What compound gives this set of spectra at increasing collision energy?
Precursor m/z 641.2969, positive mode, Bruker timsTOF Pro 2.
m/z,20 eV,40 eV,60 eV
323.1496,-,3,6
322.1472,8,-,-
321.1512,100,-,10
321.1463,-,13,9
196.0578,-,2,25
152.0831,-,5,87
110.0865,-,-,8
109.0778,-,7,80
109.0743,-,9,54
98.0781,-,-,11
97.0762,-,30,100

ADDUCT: [2M+H]+
FRAGMENTS: 109.0743 C6H9N2+, 97.0762 C5H9N2+
FORMULA: C16H18F2N4O
SMILES: Cc1n[nH]c(C)c1CNC(=O)N1CCc2c(F)cc(F)cc2C1
